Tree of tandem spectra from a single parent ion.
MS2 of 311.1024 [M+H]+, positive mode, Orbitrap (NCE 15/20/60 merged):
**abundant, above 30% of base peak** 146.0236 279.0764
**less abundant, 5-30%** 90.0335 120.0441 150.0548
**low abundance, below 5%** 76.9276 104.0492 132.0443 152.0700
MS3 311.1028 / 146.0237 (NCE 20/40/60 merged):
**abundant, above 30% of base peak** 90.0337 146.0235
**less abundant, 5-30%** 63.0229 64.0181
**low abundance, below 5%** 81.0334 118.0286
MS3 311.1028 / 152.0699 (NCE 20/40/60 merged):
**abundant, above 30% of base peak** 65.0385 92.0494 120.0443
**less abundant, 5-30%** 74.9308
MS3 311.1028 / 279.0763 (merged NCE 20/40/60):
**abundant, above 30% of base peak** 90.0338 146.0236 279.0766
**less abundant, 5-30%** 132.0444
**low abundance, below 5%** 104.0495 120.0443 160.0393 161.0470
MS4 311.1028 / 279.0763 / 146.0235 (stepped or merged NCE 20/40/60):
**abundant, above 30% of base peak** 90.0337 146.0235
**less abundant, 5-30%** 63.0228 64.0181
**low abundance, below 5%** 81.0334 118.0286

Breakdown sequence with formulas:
C17H15N2O4+, minus C9H11NO2 gives C8H4NO2+
C17H15N2O4+, minus C9H5NO2 gives C8H10NO2+
C17H15N2O4+, minus CH4O gives C16H11N2O3+, minus C8H7NO gives C8H4NO2+
formula: C17H14N2O4
smiles: COC(=O)c1ccccc1NC(=O)Cc1noc2ccccc12
